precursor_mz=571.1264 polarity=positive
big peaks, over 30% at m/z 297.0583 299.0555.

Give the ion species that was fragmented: [2M+Na]+. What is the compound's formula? C12H13ClF2N2O. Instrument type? Bruker timsTOF Pro 2. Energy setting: 20 eV. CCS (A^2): 235.3.
